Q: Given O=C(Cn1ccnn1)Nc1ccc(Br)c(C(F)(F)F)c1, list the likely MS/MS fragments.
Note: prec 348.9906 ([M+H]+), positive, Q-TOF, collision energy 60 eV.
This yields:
(172.0376,100) C8H5F3N+
(173.0442,55)
(146.0340,13)
(145.0266,11) C7H4F3+
(70.0401,11) C2H4N3+
(251.9633,11) C8H6BrF3N+
(104.0501,9)
(144.0185,8)
(132.0451,6)
(126.0263,6)
(152.0313,5)
(153.0373,4)
(82.0406,3)
(96.0362,2)
(224.9361,2)
CCS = 173.9
